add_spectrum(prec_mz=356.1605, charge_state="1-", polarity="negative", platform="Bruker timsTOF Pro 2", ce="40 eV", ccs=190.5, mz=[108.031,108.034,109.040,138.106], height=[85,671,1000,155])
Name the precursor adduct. [M+HCOO]-. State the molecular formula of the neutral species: C18H21N3O2. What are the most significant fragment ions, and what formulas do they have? 138.106 C7H12N3-, 109.040 C5H5N2O-, 108.034 C5H4N2O-. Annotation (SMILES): C(NC(=O)Nc1cccnc1OCC)(c1ccccc1)C1CC1. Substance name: 1-[cyclopropyl(phenyl)methyl]-3-(2-ethoxypyridin-3-yl)urea.
